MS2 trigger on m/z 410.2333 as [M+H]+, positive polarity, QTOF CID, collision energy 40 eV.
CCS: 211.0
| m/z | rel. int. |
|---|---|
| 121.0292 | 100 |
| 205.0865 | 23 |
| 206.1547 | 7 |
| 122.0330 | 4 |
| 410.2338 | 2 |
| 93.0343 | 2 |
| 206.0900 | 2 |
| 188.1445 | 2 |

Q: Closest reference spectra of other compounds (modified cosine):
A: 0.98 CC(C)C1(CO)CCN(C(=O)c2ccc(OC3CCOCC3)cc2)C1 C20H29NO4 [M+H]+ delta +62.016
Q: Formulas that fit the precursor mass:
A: C25H31NO4 (+1.7 ppm), C23H33F2NOS (+2.3 ppm), C25H32ClN3 (-6.0 ppm), C14H31N7O7 (-6.0 ppm), C15H35N7O2S2 (-8.2 ppm); 61 CHNOPSFCl formulas within 10 ppm
Q: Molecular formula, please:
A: C25H31NO4
Q: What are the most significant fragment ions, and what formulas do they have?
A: 206.1547 C13H20NO+, 205.0865 C12H13O3+, 121.0292 C7H5O2+
Q: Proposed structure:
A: O=C(c1ccc(OC2CCOCC2)cc1)N1CCC(CO)(Cc2ccccc2)CC1
